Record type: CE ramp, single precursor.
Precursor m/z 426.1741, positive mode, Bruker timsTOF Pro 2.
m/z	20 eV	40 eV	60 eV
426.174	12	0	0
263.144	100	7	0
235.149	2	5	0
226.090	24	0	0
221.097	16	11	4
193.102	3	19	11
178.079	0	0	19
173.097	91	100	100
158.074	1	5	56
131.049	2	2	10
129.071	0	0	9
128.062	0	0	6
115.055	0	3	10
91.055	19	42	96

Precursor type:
[M+H]+
State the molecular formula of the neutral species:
C24H27NO4S
Give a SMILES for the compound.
c1(C(C)C)ccc2occ(CC(=O)N(Cc3ccccc3)C3CCS(=O)(=O)C3)c2c1
